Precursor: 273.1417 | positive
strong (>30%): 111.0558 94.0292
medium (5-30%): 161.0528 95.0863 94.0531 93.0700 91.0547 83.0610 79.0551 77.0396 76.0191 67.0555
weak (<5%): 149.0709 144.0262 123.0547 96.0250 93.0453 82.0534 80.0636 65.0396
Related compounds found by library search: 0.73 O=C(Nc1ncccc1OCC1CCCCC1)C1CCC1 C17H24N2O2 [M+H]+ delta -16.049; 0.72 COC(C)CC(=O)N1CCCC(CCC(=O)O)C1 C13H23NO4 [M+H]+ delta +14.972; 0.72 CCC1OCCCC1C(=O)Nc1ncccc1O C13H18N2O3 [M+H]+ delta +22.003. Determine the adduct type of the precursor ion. [M+H]+. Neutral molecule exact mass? 272.1336. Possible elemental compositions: C10H19F3N2O3 (-1.3 ppm), C13H18F2N2O2 (+2.9 ppm), C11H23F2O3P (-3.2 ppm), C10H22F2N2O2S (-9.5 ppm); 18 CHNOPSFCl formulas within 10 ppm. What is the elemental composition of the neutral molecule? C13H18F2N2O2. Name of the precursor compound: (2-{[5-(difluoromethoxy)pyridin-2-yl]amino}-1-methylcyclopentyl)methanol. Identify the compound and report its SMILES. CC1(CO)CCCC1Nc1ccc(OC(F)F)cn1. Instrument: Bruker timsTOF Pro 2. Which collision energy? 60 eV.
